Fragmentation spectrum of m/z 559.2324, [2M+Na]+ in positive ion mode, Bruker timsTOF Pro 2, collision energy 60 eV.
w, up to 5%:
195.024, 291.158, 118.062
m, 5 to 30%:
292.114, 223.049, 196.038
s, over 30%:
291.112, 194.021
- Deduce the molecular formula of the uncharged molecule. C16H16N2O2
- Substructures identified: amide; benzene ring; pyridine
- Proposed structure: CC1=CCN(C(=O)c2cc3ccccc3[nH]c2=O)CC1
- Name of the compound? 3-(4-methyl-1,2,3,6-tetrahydropyridine-1-carbonyl)-1,2-dihydroquinolin-2-one
